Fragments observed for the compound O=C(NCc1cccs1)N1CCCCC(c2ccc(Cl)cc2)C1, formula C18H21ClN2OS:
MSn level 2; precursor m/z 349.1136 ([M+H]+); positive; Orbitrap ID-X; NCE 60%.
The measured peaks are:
{"peaks": {"236.0838": [60, "C13H15ClNO+"], "218.0732": [19, "C13H13ClN+"], "208.0888": [11, "C12H15ClN+"], "183.1043": [17, "C13H13N+"], "165.0466": [7, "C10H10Cl+"], "151.0308": [19, "C9H8Cl+"], "125.0151": [100, "C7H6Cl+"], "98.0599": [14, "C5H8NO+"], "97.0105": [65, "C5H5S+"], "96.0807": [5, "C6H10N+"], "84.0806": [11, "C5H10N+"], "70.0650": [16, "C4H8N+"]}}
